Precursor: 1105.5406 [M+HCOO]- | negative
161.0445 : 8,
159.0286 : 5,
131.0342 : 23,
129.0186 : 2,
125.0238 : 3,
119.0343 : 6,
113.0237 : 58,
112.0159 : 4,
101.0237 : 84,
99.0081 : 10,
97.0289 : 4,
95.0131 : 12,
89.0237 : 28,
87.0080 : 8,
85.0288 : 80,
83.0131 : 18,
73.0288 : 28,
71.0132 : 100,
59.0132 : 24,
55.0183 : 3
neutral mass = 1060.5454
formula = C52H84O22
precursor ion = C53H85O24-
fragments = 113.0237 C5H5O3-, 101.0237 C4H5O3-, 85.0288 C4H5O2-, 73.0288 C3H5O2-, 71.0132 C3H3O2-
diagnostic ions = 113.0237 = hexuronic-acid or hexose ring fragment; 59.0132 = acetate or sugar cross-ring ion
np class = Terpenoids; Triterpenoids; Oleanane triterpenoids
name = Ardisiacrispin A
smiles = CC1(C=O)CCC23COC4(CCC5C6(C)CCC(OC7OCC(OC8OC(CO)C(O)C(O)C8OC8OCC(O)C(O)C8O)C(O)C7OC7OC(CO)C(O)C(O)C7O)C(C)(C)C6CCC5(C)C4(C)CC2O)C3C1
reported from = Cyclamen coum, Ardisia crenata, among others
instrument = Orbitrap ID-X
collision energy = stepped or merged NCE 15/20/60
